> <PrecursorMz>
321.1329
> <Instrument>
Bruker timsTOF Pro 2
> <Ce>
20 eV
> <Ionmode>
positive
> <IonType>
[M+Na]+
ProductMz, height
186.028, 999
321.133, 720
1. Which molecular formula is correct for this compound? C16H18N4O2
2. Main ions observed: 186.028 C7H5N3NaO2+
3. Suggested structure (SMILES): Cc1ccc(CN(C)C(=O)Nc2cccc(C(N)=O)n2)cc1
4. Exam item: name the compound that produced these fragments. 6-({methyl[(4-methylphenyl)methyl]carbamoyl}amino)pyridine-2-carboxamide
